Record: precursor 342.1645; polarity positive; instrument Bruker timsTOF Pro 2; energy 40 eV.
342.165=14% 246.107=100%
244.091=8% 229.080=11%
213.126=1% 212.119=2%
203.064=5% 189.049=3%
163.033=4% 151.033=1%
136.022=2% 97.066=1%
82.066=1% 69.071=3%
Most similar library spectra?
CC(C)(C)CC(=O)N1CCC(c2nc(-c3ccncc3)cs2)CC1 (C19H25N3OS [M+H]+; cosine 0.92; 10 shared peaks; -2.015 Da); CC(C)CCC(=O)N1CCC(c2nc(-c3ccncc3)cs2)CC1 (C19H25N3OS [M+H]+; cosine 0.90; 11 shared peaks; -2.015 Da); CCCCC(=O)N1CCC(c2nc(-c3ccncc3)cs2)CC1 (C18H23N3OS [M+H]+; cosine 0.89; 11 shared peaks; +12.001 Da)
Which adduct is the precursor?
[M+H]+
Candidate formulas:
C19H23N3OS (+3.0 ppm), C9H21F2N9OS (+4.2 ppm), C16H19N7O2 (-8.2 ppm); 44 CHNOPSFCl formulas within 10 ppm
What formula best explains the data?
C19H23N3OS
Assign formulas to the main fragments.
246.107 C13H16N3S+; 244.091 C13H14N3S+; 229.080 C13H13N2S+; 203.064 C11H11N2S+; 163.033 C8H7N2S+
Please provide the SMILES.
O=C(C1CCCC1)N1CCC(c2nc(-c3ccncc3)cs2)CC1
